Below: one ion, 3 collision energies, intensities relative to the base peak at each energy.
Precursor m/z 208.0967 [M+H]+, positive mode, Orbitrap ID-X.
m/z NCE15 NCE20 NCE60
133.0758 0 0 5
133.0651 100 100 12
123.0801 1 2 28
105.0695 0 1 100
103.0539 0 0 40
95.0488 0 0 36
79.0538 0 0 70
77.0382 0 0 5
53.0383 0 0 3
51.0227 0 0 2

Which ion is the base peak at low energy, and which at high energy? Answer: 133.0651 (C9H9O+) and 105.0695 (C8H9+), respectively.
Q: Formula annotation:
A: C11H13NO3
Q: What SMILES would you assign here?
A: Cc1cc(C)cc(C(=O)NCC(=O)O)c1
